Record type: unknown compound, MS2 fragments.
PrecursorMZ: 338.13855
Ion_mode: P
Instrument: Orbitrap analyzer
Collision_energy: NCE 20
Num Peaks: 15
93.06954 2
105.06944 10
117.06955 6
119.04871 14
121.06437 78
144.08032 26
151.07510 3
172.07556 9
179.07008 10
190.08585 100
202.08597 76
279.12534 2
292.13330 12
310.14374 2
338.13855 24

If [M+H]+ is correct, the neutral compound is 338.13855 - 1.0073 = 337.1313 Da.
At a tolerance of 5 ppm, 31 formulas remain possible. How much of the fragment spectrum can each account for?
C20H19NO4 -0.4 ppm, 100%
C10H17F2N7O4 +0.8 ppm, 100%
C15H20ClN5O2 +2.1 ppm, 100%
C13H19N7O2S -2.4 ppm, 100%
Result: C20H19NO4 (-0.4 ppm, RDBE 12). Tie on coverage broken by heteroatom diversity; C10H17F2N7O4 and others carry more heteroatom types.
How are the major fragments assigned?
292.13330 C19H18NO2+, loss of formic acid (or H2O + CO) (CH2O2)
202.08597 C12H12NO2+, loss of C8H8O2
190.08585 C11H12NO2+, loss of C9H8O2
179.07008 C10H11O3+, loss of C10H9NO
172.07556 C11H10NO+, loss of C9H10O3
144.08032 C10H10N+, loss of C10H10O4
121.06437 C8H9O+, loss of C12H11NO3
119.04871 C8H7O+, loss of C12H13NO3
105.06944 C8H9+, loss of C12H11NO4
The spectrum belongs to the C20H19NO4 compound Cc1ccc(-c2cc(COC(=O)COc3ccccc3C)no2)cc1.
